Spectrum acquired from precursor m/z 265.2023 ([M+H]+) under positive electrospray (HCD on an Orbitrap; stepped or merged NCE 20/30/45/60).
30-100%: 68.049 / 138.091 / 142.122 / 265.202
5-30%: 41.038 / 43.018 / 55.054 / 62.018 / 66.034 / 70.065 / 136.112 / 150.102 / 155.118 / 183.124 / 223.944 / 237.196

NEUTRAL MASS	264.1950
FORMULA	C14H24N4O
RDBE	5
GROUPS	secondary amine
SMILES	C1CCCC(NCc2cn(CC3(C)COC3)nn2)C1
